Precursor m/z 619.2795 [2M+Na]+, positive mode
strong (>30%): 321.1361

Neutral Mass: 298.1463
Formula: C13H22N4O2S
Rdbe: 5
Instrument: Bruker timsTOF Pro 2
Collision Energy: 20/40/60 eV combined
Ccs: 240.4
